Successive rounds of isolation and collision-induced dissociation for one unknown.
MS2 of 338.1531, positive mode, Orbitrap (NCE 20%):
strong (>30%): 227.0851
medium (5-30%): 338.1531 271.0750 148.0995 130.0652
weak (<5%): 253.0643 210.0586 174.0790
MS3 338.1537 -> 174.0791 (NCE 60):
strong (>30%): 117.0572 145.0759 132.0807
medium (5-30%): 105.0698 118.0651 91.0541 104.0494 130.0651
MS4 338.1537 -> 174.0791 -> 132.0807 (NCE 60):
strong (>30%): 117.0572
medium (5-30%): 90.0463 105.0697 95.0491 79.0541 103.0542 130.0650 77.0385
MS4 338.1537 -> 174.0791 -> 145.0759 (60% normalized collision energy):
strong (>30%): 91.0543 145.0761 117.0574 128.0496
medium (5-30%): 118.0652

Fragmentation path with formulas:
C16H24N3O3S+ -(C6H14NO2S)-> C10H10N2O+ -(CNO)-> C9H10N+
C16H24N3O3S+ -(C6H14NO2S)-> C10H10N2O+ -(CHO)-> C9H9N2+
1. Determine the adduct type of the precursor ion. [M+H]+
2. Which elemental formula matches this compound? C16H23N3O3S
3. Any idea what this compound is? N-(cyclobutylmethyl)-5-methanesulfonamido-1,2,3,4-tetrahydroisoquinoline-2-carboxamide
4. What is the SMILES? CS(=O)(=O)Nc1cccc2c1CCN(C(=O)NCC1CCC1)C2
